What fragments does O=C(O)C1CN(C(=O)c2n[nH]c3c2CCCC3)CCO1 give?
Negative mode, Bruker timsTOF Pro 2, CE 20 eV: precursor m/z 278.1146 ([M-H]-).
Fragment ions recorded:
tall, >30%: 165.0673, 190.0989, 278.1153
medium, 5-30%: 87.0093, 121.0776, 234.1246
CCS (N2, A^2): 167.0
